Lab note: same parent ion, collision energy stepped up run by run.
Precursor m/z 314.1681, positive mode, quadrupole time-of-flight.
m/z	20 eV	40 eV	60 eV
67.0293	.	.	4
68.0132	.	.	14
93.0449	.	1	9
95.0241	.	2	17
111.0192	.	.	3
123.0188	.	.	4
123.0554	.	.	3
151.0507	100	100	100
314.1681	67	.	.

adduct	[M+H]+
fragments	151.0507 C7H7N2O2+, 95.0241 C4H3N2O+
formula	C15H21F2N3O2
smiles	C(=O)(NC(C(F)F)C1CCCCC1)c1cc2n(n1)CCCO2
name	N-(1-cyclohexyl-2,2-difluoroethyl)-5H,6H,7H-pyrazolo[3,2-b][1,3]oxazine-2-carboxamide
